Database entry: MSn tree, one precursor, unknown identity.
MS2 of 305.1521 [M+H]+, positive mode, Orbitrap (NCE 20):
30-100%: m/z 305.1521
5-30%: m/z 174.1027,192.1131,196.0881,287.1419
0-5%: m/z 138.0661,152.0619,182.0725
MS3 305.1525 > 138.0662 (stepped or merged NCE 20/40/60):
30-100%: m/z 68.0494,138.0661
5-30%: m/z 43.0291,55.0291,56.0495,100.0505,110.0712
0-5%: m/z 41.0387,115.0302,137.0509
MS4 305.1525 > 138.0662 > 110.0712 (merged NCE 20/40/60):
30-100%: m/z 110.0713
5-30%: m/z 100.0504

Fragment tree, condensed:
C14H18FN6O+ -(C8H10FN3)-> C6H8N3O+ -(CO)-> C5H8N3+
Q: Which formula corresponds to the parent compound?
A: C14H17FN6O
Q: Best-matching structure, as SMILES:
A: Fc1cnc(NCC2CCC(c3nc(C4CC4)n[nH]3)O2)nc1
